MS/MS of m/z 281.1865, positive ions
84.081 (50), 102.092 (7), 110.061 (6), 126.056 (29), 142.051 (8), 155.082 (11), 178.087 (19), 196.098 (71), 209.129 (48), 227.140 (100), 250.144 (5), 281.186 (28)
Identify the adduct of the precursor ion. [M+H]+
Proposed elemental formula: C15H24N2O3
Fragment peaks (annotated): 227.140 C11H19N2O3+, 209.129 C11H17N2O2+, 196.098 C10H14NO3+, 126.056 C6H8NO2+, 84.081 C5H10N+
Structure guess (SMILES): CNC(=O)C1(C(=O)N2CCCC(OCC3CC3)C2)CC1
Name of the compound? 1-[3-(cyclopropylmethoxy)piperidine-1-carbonyl]-N-methylcyclopropane-1-carboxamide
Instrument: Bruker timsTOF Pro 2
Which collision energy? 20 eV
CCS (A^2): 164.0
